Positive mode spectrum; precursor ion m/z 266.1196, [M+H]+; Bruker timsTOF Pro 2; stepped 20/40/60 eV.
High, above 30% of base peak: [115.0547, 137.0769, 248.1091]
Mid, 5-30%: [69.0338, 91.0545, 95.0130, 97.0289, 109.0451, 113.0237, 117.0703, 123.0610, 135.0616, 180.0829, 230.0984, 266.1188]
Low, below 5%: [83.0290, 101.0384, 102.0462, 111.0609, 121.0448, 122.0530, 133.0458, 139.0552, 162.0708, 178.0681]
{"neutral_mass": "265.1114", "candidate_formulas": "C7H16FN7OS (+0.8 ppm), C14H16FNO3 (+3.4 ppm), C9H17ClFN5O (+6.6 ppm), C7H19N7S2 (-7.6 ppm), C7H13F2N7O2 (+9.2 ppm); 16 CHNOPSFCl formulas within 10 ppm", "formula": "C14H16FNO3", "precursor_ion": "C14H17FNO3+", "fragments": "248.1091 C14H15FNO2+; 137.0769 C9H10F+; 117.0703 C9H9+; 115.0547 C9H7+; 91.0545 C7H7+", "diagnostic_ions": "91.0545 = benzyl/tropylium", "groups": "carboxylic acid; amide; benzene ring; aryl fluoride", "smiles": "Cc1cc(F)ccc1CCNC(=O)C1(C(=O)O)CC1"}
